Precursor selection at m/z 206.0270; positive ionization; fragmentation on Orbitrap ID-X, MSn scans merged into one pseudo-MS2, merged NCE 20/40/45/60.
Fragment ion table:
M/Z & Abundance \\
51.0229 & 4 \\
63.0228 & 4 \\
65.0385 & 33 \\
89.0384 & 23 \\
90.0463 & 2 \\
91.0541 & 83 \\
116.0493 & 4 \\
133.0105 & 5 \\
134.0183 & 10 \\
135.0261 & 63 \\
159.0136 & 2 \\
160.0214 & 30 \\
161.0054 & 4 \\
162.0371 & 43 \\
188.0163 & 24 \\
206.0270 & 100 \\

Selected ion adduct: [M+H]+. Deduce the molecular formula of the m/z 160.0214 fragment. C9H6NS+. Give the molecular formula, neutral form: C10H7NO2S. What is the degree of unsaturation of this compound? 8. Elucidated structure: O=C(O)c1cccc(-c2cscn2)c1. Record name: 3-(1,3-thiazol-4-yl)benzoic acid.
